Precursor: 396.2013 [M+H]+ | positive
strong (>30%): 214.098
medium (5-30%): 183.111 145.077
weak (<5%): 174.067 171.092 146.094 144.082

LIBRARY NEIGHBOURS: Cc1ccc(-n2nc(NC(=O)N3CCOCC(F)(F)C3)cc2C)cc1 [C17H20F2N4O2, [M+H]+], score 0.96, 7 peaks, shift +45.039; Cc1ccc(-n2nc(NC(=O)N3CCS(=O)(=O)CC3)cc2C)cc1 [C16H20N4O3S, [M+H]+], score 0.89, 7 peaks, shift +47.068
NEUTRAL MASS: 395.1933
FORMULA: C19H24F3N5O
SMILES: Cc1ccc(-n2nc(NC(=O)N3CCN(CC(F)(F)F)C(C)C3)cc2C)cc1
INSTRUMENT: Bruker timsTOF Pro 2
COLLISION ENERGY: 40 eV
CCS: 200.7
